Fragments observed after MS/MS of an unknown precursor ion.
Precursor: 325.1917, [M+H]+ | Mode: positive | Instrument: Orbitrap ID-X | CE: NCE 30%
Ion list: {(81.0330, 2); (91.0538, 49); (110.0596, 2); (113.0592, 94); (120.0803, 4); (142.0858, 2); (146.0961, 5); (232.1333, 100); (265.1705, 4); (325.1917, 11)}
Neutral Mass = 324.1838
Precursor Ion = C20H25N2O2+
Fragments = 232.1333 C14H18NO2+, 146.0961 C10H12N+, 120.0803 C8H10N+, 113.0592 C6H9O2+, 91.0538 C7H7+
Diagnostic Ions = 91.0538 = benzyl/tropylium
Formula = C20H24N2O2
Rdbe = 10
Groups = ester, methoxy, tertiary amine, aniline nitrogen, benzene ring, piperidine
Smiles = COC(=O)C1(Nc2ccccc2)CCN(Cc2ccccc2)CC1
